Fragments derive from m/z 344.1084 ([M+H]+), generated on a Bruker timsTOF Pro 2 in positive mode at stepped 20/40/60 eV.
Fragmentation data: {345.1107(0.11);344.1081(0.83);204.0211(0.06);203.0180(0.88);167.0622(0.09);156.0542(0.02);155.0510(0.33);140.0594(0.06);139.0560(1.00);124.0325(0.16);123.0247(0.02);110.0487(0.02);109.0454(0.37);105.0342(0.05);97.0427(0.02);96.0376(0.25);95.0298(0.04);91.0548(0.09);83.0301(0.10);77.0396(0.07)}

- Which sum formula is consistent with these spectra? C14H18FN3O4S
- Compound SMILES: COc1ccc(S(=O)(=O)Nc2nnc(C(C)(C)C)o2)c(C)c1F
- Identify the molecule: N-(5-tert-butyl-1,3,4-oxadiazol-2-yl)-3-fluoro-4-methoxy-2-methylbenzene-1-sulfonamide
